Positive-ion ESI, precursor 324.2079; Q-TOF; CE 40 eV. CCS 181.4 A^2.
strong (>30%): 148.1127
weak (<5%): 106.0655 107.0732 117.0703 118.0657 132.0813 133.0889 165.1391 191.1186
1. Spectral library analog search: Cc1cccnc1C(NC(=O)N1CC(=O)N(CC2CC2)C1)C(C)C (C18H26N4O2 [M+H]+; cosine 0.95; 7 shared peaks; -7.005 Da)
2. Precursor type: [M+H]+
3. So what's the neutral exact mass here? 323.1998
4. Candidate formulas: C20H25N3O (+2.7 ppm), C10H23F2N9O (+3.9 ppm), C16H31ClFNO2 (-6.5 ppm); 16 CHNOPSFCl formulas within 10 ppm
5. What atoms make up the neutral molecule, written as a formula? C20H25N3O
6. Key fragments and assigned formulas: 191.1186 C11H15N2O+; 148.1127 C10H14N+; 107.0732 C7H9N+; 106.0655 C7H8N+
7. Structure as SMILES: Cc1cccnc1C(NC(=O)NC1Cc2ccccc2C1)C(C)C
